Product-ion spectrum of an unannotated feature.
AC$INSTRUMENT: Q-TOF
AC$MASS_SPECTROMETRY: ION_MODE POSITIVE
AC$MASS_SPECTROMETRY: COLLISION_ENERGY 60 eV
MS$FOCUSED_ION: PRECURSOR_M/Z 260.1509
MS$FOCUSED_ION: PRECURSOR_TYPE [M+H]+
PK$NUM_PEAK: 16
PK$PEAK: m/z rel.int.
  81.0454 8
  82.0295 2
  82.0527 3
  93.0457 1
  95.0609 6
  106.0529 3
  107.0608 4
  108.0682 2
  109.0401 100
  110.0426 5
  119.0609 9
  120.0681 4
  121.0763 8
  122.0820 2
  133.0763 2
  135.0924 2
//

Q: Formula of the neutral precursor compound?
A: C13H17N5O
Q: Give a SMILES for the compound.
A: Cn1nccc1C(=O)N1CCCC(c2ncc[nH]2)C1
